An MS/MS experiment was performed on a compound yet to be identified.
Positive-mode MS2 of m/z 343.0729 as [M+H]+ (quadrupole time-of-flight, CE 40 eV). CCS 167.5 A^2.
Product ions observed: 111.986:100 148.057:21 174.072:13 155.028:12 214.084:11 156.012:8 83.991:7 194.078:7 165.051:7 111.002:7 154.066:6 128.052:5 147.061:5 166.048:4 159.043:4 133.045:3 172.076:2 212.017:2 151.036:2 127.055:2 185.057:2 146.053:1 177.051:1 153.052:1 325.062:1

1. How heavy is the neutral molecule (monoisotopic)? 342.0650
2. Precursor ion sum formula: C15H14F3N2O2S+
3. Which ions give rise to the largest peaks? 214.084 C11H11F3N+; 194.078 C11H10F2N+; 165.051 C10H7F2+; 156.012 C6H6NO2S+; 111.002 C4H3N2S+; 83.991 C3H2NS+
4. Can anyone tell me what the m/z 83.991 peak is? C3H2NS+
5. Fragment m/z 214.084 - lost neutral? C4H3NO2S
6. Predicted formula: C15H13F3N2O2S
7. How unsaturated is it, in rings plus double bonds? 9
8. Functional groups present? amide; benzene ring; morpholine; thiazole; trifluoromethyl
9. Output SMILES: O=C(c1cscn1)N1CCOC(c2ccccc2C(F)(F)F)C1
